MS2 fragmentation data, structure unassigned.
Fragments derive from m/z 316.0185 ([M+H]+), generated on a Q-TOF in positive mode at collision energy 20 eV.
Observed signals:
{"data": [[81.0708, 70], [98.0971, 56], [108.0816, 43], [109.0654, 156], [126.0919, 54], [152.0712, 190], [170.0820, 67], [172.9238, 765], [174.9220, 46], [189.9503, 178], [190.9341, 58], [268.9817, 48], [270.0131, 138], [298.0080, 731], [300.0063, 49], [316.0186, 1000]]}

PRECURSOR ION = C12H15BrNO4+
FRAGMENTS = 298.0080 C12H13BrNO3+, 189.9503 C5H5BrNO2+, 172.9238 C5H2BrO2+, 152.0712 C8H10NO2+, 109.0654 C7H9O+
FORMULA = C12H14BrNO4
RDBE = 6
GROUPS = carboxylic acid; amide; piperidine; furan; aryl bromide
SMILES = CC1CCC(C(=O)O)CN1C(=O)c1occc1Br
NAME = 1-(3-bromofuran-2-carbonyl)-6-methylpiperidine-3-carboxylic acid
